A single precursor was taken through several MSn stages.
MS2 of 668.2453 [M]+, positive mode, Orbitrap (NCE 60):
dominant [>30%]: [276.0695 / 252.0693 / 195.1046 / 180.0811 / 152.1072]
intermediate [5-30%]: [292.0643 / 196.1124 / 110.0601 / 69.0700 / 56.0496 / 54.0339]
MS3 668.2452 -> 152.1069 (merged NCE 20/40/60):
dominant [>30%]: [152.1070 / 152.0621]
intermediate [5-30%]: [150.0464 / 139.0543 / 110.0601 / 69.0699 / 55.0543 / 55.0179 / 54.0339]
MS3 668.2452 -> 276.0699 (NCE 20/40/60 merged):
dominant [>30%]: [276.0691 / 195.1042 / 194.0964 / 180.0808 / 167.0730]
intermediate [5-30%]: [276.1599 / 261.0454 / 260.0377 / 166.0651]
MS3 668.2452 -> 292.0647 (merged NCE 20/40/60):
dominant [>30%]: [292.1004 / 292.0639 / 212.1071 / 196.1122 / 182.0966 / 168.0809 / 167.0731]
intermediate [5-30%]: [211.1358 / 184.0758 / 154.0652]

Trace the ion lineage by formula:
C34H42N3O7S2+ -(C25H28N2O6S2)-> C9H14NO+
C34H42N3O7S2+ -(C20H28N2O4S)-> C14H14NO3S+
1. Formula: C34H42N3O7S2+
2. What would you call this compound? Cy3-YNE
3. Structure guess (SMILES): C#CCNC(=O)CCCCC[N+]1=C(C=CC=C2N(CC)c3ccc(S(=O)(=O)O)cc3C2(C)C)C(C)(C)c2cc(S(=O)(=O)O)ccc21
